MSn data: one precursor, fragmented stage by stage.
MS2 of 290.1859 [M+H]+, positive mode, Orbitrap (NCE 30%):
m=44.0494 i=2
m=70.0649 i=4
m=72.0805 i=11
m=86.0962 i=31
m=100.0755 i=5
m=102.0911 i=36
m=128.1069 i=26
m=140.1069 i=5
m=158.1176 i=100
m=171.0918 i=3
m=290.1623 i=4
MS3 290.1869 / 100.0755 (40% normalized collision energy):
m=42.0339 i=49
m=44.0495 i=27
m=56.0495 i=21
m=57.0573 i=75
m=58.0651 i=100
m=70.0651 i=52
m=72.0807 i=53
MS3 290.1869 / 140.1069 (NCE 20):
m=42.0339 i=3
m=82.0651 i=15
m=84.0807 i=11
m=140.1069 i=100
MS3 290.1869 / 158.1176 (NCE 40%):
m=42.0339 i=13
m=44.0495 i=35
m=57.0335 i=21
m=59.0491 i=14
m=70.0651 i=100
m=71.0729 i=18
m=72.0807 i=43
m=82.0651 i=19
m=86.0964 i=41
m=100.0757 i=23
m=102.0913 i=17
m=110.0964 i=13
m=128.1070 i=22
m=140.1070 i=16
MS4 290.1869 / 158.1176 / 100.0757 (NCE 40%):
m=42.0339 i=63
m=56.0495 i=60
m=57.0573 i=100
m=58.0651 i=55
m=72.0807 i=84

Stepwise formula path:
C16H24N3O2+, minus C11H14N2O gives C5H10NO+
C16H24N3O2+, minus C8H10N2O gives C8H14NO+
C16H24N3O2+, minus C8H8N2 gives C8H16NO2+, minus C3H6O gives C5H10NO+
Q: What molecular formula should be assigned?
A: C16H23N3O2
Q: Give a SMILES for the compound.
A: CC1COCC(CO)(CNCc2ccc(C#N)cc2)N1C
